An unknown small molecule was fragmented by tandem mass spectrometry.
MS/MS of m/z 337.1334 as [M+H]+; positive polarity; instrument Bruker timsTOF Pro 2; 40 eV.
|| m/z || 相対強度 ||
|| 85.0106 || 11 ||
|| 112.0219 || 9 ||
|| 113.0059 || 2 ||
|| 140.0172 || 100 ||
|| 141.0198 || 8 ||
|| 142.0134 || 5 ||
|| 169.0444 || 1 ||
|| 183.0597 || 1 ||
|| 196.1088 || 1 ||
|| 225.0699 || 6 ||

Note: [M+H]+ assumed; M = 337.1334 - 1.0073 = 336.1261 Da.
66 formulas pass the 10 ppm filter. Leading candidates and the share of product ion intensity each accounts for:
C10H23F2N2O6P -0.2 ppm, 96%
C15H20N4O3S +1.5 ppm, 100%
C13H25N2O4PS -3.4 ppm, 100%
C14H25ClN2O3S -3.9 ppm, 96%
Equal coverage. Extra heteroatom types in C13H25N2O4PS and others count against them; C15H20N4O3S stands (+1.5 ppm, RDBE 8).
The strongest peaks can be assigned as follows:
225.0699 C10H13N2O2S+, loss of C5H8N2O
140.0172 C6H6NOS+, loss of C9H15N3O2
112.0219 C5H6NS+, loss of C10H15N3O3
Parts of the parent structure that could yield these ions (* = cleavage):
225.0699 *C1CN(C(=O)c2scnc2CC)CCO1
140.0172 *C(=O)c1scnc1CC
112.0219 *c1scnc1CC
Verdict: CCc1ncsc1C(=O)N1CCOC(c2nnc(C(C)C)o2)C1 (formula C15H20N4O3S).
